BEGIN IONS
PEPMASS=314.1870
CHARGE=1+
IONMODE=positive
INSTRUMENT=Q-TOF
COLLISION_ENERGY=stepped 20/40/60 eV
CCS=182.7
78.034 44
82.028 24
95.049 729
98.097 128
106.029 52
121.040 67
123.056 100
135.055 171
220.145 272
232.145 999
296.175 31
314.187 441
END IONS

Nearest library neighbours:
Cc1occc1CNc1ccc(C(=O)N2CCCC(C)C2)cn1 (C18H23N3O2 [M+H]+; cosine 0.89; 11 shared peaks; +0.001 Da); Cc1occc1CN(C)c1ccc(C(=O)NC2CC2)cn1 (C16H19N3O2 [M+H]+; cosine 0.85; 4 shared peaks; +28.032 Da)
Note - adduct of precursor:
[M+H]+
Formula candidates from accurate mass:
C11H23N9S (0.0 ppm), C15H24FN3O3 (-1.4 ppm), C18H23N3O2 (+2.2 ppm), C11H28N3O5P (+9.8 ppm); 25 CHNOPSFCl formulas within 10 ppm
Empirical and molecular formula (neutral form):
C18H23N3O2
Fragment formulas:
232.145 C13H18N3O+; 220.145 C12H18N3O+; 95.049 C6H7O+
Best-matching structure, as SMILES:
Cc1occc1CNc1ccc(C(=O)N2CCC(C)CC2)cn1
